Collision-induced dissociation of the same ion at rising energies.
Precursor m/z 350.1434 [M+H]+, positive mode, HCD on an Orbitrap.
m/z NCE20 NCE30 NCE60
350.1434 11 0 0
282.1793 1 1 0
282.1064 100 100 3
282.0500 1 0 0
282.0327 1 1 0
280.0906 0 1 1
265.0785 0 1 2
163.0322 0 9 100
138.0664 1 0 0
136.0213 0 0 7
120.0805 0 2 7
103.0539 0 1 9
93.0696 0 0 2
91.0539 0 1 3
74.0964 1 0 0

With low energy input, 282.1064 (C16H16N3S+) is the prominent product ion; with high energy input, 163.0322 (C8H7N2S+) is.
- Main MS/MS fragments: 282.1064 C16H16N3S+, 163.0322 C8H7N2S+
- Give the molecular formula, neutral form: C19H19N5S
- Any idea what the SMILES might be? Cc1nc(NCc2ccccc2Cn2ccnc2)c2c(C)csc2n1
